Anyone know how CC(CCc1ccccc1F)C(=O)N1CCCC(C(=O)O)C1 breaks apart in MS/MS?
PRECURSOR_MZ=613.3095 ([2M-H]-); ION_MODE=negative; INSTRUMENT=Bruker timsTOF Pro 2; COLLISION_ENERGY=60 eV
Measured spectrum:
72.0454 <36> "C3H6NO-"
128.0721 <24> "C6H10NO2-"
140.1076 <100> "C8H14NO-"
174.0919 <5> "C11H12NO-"
200.1079 <12> "C13H14NO-"
242.1515 <24>
306.1512 <72> "C17H21FNO3-"
CCS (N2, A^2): 241.3
